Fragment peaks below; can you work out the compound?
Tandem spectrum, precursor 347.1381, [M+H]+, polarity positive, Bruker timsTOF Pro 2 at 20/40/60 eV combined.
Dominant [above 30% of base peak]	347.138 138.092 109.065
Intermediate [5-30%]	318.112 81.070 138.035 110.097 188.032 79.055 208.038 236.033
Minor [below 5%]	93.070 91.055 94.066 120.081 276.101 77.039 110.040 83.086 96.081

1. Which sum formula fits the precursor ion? C16H19F4N2O2+
2. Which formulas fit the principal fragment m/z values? 318.112 C15H16F4NO2+, 138.092 C8H12NO+, 109.065 C7H9O+
3. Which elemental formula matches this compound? C16H18F4N2O2
4. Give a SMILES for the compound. O=C(Nc1ccc(F)cc1OCC(F)(F)F)C1CC12CCNCC2
